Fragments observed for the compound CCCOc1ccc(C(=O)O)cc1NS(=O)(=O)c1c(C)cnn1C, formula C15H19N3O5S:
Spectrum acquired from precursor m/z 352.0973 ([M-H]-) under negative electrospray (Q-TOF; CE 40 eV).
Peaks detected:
95.061 (rel. 7.0) <C5H7N2->
149.023 (rel. 7.7) <C8H5O3->
150.031 (rel. 17.1)
151.027 (rel. 8.1) <C7H5NO3->
159.023 (rel. 9.2) <C5H7N2O2S->
200.082 (rel. 24.0)
201.091 (rel. 100.0)
244.072 (rel. 20.4)
CCS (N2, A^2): 186.2
